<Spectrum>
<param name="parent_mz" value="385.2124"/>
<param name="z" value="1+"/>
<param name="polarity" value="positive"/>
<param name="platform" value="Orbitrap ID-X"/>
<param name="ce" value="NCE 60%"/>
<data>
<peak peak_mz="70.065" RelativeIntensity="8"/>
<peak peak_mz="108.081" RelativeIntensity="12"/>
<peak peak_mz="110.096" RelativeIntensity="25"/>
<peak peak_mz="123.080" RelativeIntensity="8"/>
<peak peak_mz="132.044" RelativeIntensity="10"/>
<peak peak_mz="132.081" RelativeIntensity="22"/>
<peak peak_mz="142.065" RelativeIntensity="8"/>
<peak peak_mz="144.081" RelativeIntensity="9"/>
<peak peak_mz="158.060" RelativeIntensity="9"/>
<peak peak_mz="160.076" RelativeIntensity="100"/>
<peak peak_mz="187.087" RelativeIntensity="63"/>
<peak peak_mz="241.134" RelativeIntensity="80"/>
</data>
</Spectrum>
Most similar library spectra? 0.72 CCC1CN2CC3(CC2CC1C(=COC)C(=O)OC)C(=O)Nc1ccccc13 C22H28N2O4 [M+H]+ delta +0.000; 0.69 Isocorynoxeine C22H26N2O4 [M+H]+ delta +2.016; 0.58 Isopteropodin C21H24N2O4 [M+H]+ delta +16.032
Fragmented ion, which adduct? [M+H]+
Molecule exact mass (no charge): 384.2049
Which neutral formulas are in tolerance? C13H30FN6O4P (+0.3 ppm), C22H28N2O4 (+0.6 ppm), C20H30F2N2OS (+1.1 ppm); 30 CHNOPSFCl formulas within 5 ppm
What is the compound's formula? C22H28N2O4
Peak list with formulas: 241.134 C15H17N2O+; 187.087 C11H11N2O+; 160.076 C10H10NO+
Name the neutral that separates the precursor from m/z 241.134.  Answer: C7H12O3
What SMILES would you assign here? CCC1CN2CCC3(C(=O)Nc4ccccc43)C2CC1C(=COC)C(=O)OC
Reported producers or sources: Uncaria rhynchophylla, Uncaria tomentosa, Uncaria attenuata, Mitragyna speciosa and others
